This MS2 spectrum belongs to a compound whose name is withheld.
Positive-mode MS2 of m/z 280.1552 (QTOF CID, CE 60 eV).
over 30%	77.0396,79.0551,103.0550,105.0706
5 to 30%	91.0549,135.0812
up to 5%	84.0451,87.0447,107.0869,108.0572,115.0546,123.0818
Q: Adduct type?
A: [M+H]+
Q: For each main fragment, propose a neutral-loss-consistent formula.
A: 135.0812 C9H11O+; 105.0706 C8H9+; 103.0550 C8H7+; 91.0549 C7H7+; 79.0551 C6H7+; 77.0396 C6H5+
Q: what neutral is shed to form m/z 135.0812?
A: C6H11NO3
Q: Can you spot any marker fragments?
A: 77.0396 = phenyl
Q: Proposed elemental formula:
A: C15H21NO4
Q: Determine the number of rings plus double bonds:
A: 6
Q: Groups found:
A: ester, amide, methoxy, benzene ring
Q: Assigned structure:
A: O(C)C(=O)CCNC(=O)CCOc1cc(C)ccc1C
